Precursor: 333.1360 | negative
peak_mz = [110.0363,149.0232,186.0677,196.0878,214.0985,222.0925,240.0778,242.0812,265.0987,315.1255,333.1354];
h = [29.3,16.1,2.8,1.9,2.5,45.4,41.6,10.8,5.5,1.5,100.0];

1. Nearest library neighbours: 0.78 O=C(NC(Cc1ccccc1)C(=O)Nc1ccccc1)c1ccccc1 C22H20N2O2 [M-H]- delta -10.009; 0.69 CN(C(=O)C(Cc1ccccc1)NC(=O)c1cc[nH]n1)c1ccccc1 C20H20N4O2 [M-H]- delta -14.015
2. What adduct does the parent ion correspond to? [M-H]-
3. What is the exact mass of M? 334.1430
4. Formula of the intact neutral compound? C19H18N4O2
5. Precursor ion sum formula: C19H17N4O2-
6. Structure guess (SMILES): c1cccc(CC(NC(=O)c2cc[nH]n2)C(=O)Nc2ccccc2)c1
7. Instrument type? Bruker timsTOF Pro 2
8. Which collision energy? 20 eV
9. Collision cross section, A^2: 182.4
